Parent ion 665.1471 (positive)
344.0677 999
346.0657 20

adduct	[2M+Na]+
neutral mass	321.0783
formula	C14H15N3O4S
fragments	344.0677 C14H15N3NaO4S+
instrument	Bruker timsTOF Pro 2
collision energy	20/40/60 eV combined
ccs	235.9
